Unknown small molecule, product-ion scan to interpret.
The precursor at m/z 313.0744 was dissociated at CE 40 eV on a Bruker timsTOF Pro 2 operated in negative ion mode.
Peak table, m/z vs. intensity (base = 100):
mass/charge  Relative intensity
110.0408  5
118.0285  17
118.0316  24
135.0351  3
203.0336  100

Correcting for [M-H]-, the parent compound comes out at 313.0744 + 1.0073 = 314.0817 Da.
Mass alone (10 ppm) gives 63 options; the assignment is C15H11FN4O3, error +0.5 ppm, RDBE 12.
Diagnostic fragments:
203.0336 C9H5N3O3-, loss of C6H5FN
110.0408 C6H5FN-, loss of C9H5N3O3
Taken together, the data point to O=[N+]([O-])c1cccc(-c2noc(CNc3cccc(F)c3)n2)c1 (C15H11FN4O3).
